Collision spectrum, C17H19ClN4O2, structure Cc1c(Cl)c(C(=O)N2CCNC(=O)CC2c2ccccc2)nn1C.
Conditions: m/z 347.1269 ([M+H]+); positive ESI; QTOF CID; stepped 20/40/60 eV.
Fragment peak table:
347.1316 9
217.0829 13
216.1498 7
200.0593 49
199.0794 7
199.0745 49
174.0931 20
173.1065 11
156.0318 19
131.0499 100
130.0645 8
114.0903 9
103.0547 99
94.0286 8
77.0412 7
